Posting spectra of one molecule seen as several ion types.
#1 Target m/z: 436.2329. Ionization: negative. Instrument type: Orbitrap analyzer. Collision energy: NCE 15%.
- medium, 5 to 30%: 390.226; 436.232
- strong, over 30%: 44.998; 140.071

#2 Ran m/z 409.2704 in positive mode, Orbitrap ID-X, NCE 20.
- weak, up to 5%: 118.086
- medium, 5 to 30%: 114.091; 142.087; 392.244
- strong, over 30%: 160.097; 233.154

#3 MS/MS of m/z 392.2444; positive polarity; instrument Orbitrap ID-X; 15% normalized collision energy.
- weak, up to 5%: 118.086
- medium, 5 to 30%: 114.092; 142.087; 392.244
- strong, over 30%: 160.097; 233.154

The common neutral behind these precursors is 391.2347 from 436.2329 as [M+HCOO]-, 391.2366 from 409.2704 as [M+NH4]+, 391.2371 from 392.2444 as [M+H]+.
Q: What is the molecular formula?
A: C22H33NO5
Q: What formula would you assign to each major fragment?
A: from the [M+H]+ precursor, 233.154 C15H21O2+; 160.097 C7H14NO3+; 142.087 C7H12NO2+; 118.086 C5H12NO2+; 114.092 C6H12NO+
Q: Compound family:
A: Naphthofurans
Q: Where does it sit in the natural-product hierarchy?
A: Terpenoids / Sesquiterpenoids
Q: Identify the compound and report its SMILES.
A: C1(C)(C)CCC(OC(=O)C(NC(C)=O)C(C)C)C2(C)C3COC(=O)C3=CCC12
Q: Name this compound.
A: Berkedrimane A
Q: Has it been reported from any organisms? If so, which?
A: Penicillium solitum
